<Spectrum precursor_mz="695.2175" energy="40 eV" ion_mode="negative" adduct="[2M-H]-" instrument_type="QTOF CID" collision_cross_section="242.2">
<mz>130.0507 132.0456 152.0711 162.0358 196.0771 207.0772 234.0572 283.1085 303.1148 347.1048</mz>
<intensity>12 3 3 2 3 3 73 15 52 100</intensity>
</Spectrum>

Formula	C17H17FN2O5
Groups	carboxylic acid; amide; benzene ring; morpholine; aryl fluoride
Smiles	O=C(O)C1COCCN1C(=O)CCc1ncc(-c2ccccc2F)o1
